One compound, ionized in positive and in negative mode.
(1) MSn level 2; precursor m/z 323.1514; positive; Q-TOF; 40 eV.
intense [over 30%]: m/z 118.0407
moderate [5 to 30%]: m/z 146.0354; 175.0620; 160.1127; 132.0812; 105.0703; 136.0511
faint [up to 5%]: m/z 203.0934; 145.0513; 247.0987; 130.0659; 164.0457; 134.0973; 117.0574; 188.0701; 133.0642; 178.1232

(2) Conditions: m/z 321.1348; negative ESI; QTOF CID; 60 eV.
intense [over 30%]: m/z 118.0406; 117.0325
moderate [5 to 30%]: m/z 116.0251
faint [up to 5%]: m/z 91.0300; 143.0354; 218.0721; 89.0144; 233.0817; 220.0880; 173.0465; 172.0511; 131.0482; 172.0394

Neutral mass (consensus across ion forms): 322.1441 from 323.1514 as [M+H]+, 322.1421 from 321.1348 as [M-H]-
Which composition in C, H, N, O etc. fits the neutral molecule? C18H18N4O2. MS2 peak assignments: from the [M+H]+ precursor, 175.0620 C8H7N4O+; 160.1127 C11H14N+; 146.0354 C7H4N3O+; 132.0812 C9H10N+; 118.0407 C6H4N3+. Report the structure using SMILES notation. O=C(c1ccc2nc[nH]c2n1)N1CCCOC(c2ccccc2)C1.
